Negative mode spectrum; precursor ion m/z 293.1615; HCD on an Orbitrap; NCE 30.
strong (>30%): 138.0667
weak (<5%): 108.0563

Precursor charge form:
[M-H]-
Elemental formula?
C14H22N4O3
MS2 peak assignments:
138.0667 C6H8N3O-
SMILES:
C1(NC(=O)Nc2cc(COC)ncn2)CCOC(C)(C)C1
Which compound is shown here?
1-(2,2-dimethyloxan-4-yl)-3-[6-(methoxymethyl)pyrimidin-4-yl]urea
